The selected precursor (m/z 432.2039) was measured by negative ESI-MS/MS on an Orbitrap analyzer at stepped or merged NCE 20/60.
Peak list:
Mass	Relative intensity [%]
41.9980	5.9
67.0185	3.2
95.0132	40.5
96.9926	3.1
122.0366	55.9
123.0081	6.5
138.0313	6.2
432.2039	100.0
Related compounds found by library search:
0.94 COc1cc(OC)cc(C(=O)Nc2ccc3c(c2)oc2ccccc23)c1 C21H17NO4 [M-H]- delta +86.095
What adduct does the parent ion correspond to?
[M-H]-
Determine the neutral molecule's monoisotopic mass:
433.2114
Possible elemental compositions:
C24H27N5O3 (-0.5 ppm), C20H31F3N3O2P (+1.3 ppm), C15H36ClN5O5S (-3.2 ppm), C22H32N3O4P (-4.3 ppm); 55 CHNOPSFCl formulas within 5 ppm
Elemental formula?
C24H27N5O3
Note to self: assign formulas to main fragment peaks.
41.9980 CNO-
Marker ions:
41.9980 = cyanate
Give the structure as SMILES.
COc1cc(OC)cc(C(=O)Nc2ccc(-c3ccc(N4CCN(C)CC4)nn3)cc2)c1
